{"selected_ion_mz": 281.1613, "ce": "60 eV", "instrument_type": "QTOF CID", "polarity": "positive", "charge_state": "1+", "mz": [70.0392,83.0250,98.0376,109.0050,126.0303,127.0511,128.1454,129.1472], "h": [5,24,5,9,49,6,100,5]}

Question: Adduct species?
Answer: [M+H]+
Question: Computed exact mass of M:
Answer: 280.1535
Question: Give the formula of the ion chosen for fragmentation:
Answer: C13H21N4O3+
Question: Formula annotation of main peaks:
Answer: 128.1454 C8H18N+, 126.0303 C4H4N3O2+, 109.0050 C4HN2O2+, 83.0250 C3H3N2O+
Question: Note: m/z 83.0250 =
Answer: C3H3N2O+
Question: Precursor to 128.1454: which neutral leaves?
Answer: C5H3N3O3
Question: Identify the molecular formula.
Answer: C13H20N4O3
Question: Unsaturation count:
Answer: 6
Question: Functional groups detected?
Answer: amide, aniline nitrogen, piperidine, pyrimidine
Question: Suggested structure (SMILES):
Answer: CC(C)C1CCN(C(=O)c2[nH]c(=O)[nH]c(=O)c2N)CC1
